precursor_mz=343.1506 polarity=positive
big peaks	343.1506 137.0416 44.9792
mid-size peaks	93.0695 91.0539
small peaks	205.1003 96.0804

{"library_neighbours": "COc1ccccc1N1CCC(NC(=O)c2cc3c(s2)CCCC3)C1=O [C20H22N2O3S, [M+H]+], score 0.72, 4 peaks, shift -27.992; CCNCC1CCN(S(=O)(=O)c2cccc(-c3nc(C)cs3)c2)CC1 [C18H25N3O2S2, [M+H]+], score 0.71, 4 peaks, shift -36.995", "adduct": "[M+H]+", "formula": "C16H26N2O2S2", "fragments": "137.0416 C8H9S+, 93.0695 C7H9+, 91.0539 C7H7+, 44.9792 CHS+", "smiles": "CCS(=O)(=O)NCC1CCN(Cc2ccccc2SC)CC1", "instrument": "Orbitrap ID-X", "collision_energy": "merged NCE 20/45/60"}
